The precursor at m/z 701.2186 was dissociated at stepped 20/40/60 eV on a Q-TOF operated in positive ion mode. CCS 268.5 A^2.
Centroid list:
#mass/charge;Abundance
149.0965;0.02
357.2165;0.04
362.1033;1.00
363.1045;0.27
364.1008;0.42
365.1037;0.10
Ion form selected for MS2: [2M+Na]+
MolecularFormula: C19H18ClN3O
What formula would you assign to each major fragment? 362.1033 C19H18ClN3NaO+
How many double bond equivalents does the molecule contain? 12
Any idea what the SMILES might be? Cc1cc(C)c(NC(=O)Cn2cc(-c3ccccc3)cn2)c(Cl)c1
